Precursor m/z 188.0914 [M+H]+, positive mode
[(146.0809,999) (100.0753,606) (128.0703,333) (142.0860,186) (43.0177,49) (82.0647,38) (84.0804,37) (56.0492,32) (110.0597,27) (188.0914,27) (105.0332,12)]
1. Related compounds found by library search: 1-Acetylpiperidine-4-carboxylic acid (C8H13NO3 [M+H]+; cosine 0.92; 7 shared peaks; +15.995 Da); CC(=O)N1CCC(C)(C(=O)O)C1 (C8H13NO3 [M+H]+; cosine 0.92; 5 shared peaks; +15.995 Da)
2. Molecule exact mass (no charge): 187.0845
3. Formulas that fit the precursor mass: C8H13NO4 (-1.8 ppm)
4. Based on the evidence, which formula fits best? C8H13NO4
5. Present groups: carboxylic acid; amide; alcohol; piperidine
6. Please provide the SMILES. C(=O)(O)C1(O)CCCN(C(C)=O)C1
7. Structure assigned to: 1-acetyl-3-hydroxypiperidine-3-carboxylic acid
8. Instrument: Orbitrap ID-X
9. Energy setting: NCE 30%
